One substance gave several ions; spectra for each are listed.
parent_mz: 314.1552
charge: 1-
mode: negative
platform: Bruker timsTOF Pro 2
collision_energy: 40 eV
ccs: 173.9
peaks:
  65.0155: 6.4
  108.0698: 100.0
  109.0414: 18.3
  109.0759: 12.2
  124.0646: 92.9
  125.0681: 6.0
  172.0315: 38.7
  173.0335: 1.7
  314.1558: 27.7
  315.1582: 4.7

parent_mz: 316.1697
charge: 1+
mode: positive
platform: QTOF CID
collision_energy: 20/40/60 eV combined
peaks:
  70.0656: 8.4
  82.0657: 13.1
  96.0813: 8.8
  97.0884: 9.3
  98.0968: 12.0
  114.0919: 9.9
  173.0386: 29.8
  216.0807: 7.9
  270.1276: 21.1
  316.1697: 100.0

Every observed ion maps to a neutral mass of 315.1625 from 314.1552 as [M-H]-; 315.1624 from 316.1697 as [M+H]+.
Provide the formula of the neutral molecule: C14H25N3O3S. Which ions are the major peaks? from the [M-H]- precursor, 172.0315 C6H8N2O2S-; 108.0698 C6H8N2-; 65.0155 C3HN2-. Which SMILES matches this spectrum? CCOCC1CCCN(S(=O)(=O)c2c[nH]c(C(C)C)n2)C1.
